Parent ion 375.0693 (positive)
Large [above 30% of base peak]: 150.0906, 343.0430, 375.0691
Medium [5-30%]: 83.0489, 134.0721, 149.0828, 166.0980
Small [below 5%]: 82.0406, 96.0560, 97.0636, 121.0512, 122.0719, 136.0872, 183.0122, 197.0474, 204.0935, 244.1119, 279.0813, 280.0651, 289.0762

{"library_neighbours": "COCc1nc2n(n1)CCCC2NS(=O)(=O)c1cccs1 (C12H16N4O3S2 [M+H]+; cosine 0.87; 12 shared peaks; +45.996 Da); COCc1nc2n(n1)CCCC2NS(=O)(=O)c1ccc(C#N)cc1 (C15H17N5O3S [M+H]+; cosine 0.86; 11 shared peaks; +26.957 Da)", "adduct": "[M+H]+", "neutral_mass": "374.0616", "candidate_formulas": "C19H15FO5S (-1.1 ppm), C14H16ClFN4O3S (+1.2 ppm), C10H18N2O11S (-3.0 ppm); 183 CHNOPSFCl formulas within 10 ppm", "formula": "C14H16ClFN4O3S", "fragments": "343.0430 C13H13ClFN4O2S+; 166.0980 C8H12N3O+; 136.0872 C7H10N3+", "name": "3-chloro-2-fluoro-N-[2-(methoxymethyl)-5H,6H,7H,8H-[1,2,4]triazolo[1,5-a]pyridin-8-yl]benzene-1-sulfonamide", "smiles": "COCc1nc2n(n1)CCCC2NS(=O)(=O)c1cccc(Cl)c1F", "instrument": "Bruker timsTOF Pro 2", "collision_energy": "20/40/60 eV combined", "ccs": "179.7"}
